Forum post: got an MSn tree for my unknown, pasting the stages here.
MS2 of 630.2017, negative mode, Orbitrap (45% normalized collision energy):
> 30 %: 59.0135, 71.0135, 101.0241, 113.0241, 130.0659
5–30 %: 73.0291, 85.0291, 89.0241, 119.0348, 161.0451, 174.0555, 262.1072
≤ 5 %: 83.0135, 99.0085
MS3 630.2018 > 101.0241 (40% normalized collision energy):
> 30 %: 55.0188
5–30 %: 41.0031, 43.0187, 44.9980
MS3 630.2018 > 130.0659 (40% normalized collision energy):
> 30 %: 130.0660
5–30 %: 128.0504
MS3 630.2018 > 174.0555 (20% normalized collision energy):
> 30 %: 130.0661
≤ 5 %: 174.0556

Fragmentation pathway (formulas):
C27H36NO16- -(C23H31NO13)-> C4H5O3-
C27H36NO16- -(C18H28O16)-> C9H8N-
C27H36NO16- -(C17H28O14)-> C10H8NO2-
Q: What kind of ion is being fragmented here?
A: [M-H]-
Q: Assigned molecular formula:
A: C27H37NO16
Q: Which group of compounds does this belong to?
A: Organoheterocyclic compounds > Indoles and derivatives > Indolyl carboxylic acids and derivatives
Q: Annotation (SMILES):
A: O=C(O)Cc1cn(C2OCC(OC3OC(CO)C(O)C(O)C3O)C(O)C2OC2OC(CO)C(O)C(O)C2O)c2ccccc12
